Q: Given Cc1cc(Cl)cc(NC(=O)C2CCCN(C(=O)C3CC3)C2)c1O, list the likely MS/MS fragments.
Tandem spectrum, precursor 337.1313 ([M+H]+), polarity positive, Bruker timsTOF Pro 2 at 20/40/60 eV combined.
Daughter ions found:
above 30% of base peak: 84.082 [C5H10N+], 112.076 [C6H10NO+], 152.107 [C9H14NO+], 180.102 [C10H14NO2+]. 5-30%: 319.121 [C17H20ClN2O2+], 337.132 [C17H22ClN2O3+]. below 5%: 69.034 [C4H5O+], 110.061 [C6H8NO+], 222.069 [C12H13ClNO+], 251.094 [C13H16ClN2O+], 269.106 [C13H18ClN2O2+].
CCS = 181.7
